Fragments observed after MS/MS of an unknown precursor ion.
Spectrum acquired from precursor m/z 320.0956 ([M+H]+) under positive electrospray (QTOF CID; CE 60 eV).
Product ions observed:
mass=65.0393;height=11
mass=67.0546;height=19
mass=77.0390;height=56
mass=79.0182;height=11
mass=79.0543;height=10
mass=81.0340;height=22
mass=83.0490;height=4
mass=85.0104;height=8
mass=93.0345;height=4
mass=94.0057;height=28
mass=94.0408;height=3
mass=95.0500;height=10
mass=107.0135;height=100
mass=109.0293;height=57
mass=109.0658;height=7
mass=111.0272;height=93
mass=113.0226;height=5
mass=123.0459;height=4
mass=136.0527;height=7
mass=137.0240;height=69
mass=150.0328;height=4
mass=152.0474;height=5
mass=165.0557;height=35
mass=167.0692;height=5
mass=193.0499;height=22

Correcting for [M+H]+, the parent compound comes out at 320.0956 - 1.0073 = 319.0883 Da.
10 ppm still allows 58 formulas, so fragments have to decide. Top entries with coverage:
C9H17N7O2S2 -0.6 ppm, 100%
C16H17NO4S +1.5 ppm, 100%
C10H18N5O3PS +4.8 ppm, 100%
Fragments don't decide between C16H17NO4S and C9H17N7O2S2 here. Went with C16H17NO4S (+1.5 ppm, RDBE 9).
Explained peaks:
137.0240 C7H5O3+, loss of C9H13NOS
111.0272 C6H7S+, loss of C10H11NO4
109.0293 C6H5O2+, loss of C10H13NO2S
107.0135 C6H3O2+, loss of C10H15NO2S
77.0390 C6H5+, loss of C10H13NO4S; phenyl
Fragment-to-structure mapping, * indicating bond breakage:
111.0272 *CCc1ccsc1
The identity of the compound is COc1cc(C(=O)NCCc2ccsc2)cc2c1OCCO2, formula C16H17NO4S.
